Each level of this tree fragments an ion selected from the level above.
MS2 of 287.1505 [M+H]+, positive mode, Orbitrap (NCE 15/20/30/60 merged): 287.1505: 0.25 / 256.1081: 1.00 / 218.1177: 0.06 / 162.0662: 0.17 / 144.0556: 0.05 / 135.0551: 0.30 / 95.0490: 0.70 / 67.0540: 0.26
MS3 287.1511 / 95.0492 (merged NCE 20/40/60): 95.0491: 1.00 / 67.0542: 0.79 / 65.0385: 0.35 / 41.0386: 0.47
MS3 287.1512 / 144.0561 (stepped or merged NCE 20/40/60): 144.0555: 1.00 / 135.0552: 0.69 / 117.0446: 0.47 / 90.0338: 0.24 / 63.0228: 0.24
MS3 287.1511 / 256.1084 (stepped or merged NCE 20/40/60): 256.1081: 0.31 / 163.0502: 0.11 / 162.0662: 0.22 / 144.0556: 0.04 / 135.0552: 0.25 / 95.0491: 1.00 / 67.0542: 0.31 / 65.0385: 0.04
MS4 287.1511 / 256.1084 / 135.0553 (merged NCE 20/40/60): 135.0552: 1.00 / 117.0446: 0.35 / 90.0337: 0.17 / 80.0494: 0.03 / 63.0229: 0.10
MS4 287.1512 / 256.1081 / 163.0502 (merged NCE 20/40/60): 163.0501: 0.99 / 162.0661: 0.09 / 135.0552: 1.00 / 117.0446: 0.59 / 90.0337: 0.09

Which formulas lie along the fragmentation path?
C15H19N4O2+, minus C9H12N4O gives C6H7O+
C15H19N4O2+, minus C7H13NO2 gives C8H6N3+
C15H19N4O2+, minus CH5N gives C14H14N3O2+, minus C7H7NO gives C7H7N2O+
Question: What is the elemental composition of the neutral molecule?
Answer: C15H18N4O2
Question: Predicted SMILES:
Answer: C1(NC(=O)c2ccc3[nH]ccc3n2)CCCC1C(=O)NC
